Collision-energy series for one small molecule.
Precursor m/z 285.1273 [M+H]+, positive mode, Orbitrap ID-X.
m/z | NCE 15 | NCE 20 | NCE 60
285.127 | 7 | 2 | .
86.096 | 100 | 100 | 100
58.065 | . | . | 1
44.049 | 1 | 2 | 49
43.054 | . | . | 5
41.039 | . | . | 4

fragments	86.096 C5H12N+; 44.049 C2H6N+
formula	C13H20N2O3S
class	Thiophene carboxylic acids and derivatives
smiles	CCCNC(C)C(=O)Nc1c(C)csc1C(=O)OC
name	Articaine
